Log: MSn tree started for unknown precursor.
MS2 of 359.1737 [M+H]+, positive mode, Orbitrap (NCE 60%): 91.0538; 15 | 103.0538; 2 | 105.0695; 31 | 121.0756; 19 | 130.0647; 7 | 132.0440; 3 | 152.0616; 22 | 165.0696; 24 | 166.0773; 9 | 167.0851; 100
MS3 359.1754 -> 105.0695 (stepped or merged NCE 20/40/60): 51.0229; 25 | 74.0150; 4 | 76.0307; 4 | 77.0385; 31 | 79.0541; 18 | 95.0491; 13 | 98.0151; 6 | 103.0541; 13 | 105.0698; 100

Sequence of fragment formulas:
C23H23N2O2+ -(C15H14N2O2)-> C8H9+
Formula	C23H22N2O2
Class	Benzene and substituted derivatives / Diphenylmethanes
Smiles	O=C(CCc1ccccc1)NNC(=O)C(c1ccccc1)c1ccccc1
